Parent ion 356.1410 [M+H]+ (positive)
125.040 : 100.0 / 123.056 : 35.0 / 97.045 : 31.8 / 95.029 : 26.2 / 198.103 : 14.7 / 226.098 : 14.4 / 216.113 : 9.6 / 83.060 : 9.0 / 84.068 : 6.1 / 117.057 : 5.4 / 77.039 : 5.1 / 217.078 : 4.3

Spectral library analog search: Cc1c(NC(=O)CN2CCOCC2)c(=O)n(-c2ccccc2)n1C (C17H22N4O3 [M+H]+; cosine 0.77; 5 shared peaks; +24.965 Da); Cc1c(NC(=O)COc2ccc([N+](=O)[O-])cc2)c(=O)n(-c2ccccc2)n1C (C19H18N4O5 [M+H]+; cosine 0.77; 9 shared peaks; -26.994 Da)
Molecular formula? C19H18FN3O3
The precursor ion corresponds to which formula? C19H19FN3O3+
Top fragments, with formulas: 226.098 C13H12N3O+; 216.113 C12H14N3O+; 125.040 C7H6FO+; 97.045 C6H6F+; 95.029 C6H4F+
Any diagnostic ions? 77.039 = phenyl
Tentative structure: Cc1c(NC(=O)COc2ccc(F)cc2)c(=O)n(-c2ccccc2)n1C
MS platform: Bruker timsTOF Pro 2
Which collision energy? 40 eV
Collision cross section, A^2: 185.9
